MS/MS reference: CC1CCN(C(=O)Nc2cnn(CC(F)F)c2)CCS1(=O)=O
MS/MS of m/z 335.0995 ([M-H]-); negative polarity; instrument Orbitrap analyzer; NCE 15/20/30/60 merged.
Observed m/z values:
63.962/701|64.970/79|90.986/35|162.059/1000|335.099/34
